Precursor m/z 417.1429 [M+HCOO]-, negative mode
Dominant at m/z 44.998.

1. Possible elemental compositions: C19H16N8O (0.0 ppm), C15H21FN4O6 (+0.5 ppm), C16H31ClFO2PS (-2.1 ppm), C17H31Cl2FOS (-2.6 ppm); 46 CHNOPSFCl formulas within 5 ppm
2. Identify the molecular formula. C19H16N8O
3. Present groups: alcohol; benzene ring; pyridine; pyrazole
4. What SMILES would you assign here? OCCn1cc(-c2cnc3nnn(Cc4ccc5ncccc5c4)c3n2)cn1
5. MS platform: Orbitrap ID-X
6. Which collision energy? 15% (normalized)
